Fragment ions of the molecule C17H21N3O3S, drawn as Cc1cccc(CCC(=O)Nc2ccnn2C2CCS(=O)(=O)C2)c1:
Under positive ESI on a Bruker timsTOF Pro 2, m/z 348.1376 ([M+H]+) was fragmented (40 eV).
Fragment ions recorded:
[77.0395,21] [C6H5+] [84.0564,649] [C3H6N3+] [91.0549,91] [C7H7+] [103.0554,44] [C8H7+] [105.0703,607] [C8H9+] [117.0705,79] [C9H9+] [119.0170,524] [C4H7O2S+] [119.0859,1000] [C9H11+] [129.0699,32] [C10H9+] [147.0810,76] [C10H11O+] [202.0651,594] [212.1190,279] [C13H14N3+] [230.1302,37] [C13H16N3O+]
